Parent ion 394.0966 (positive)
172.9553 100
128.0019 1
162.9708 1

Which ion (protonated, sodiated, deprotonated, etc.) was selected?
[M+H]+
Which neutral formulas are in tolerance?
C17H17F2N5S2 (-0.1 ppm), C18H23Cl2F2NS (-0.8 ppm), C9H18F6N3O5P (+1.3 ppm), C20H21Cl2NO3 (-1.3 ppm), C21H16ClN3O3 (+3.3 ppm); 80 CHNOPSFCl formulas within 5 ppm
Composition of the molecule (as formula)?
C20H21Cl2NO3
Peak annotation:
172.9553 C7H3Cl2O+
Structure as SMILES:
Clc1cc(Cl)ccc1C(=O)Oc1cc(C)c(CN2CCOCC2)cc1C
What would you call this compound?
2,5-dimethyl-4-(morpholin-4-ylmethyl)phenyl 2,4-dichlorobenzoate
Which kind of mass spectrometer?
Orbitrap ID-X
CE:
NCE 60%
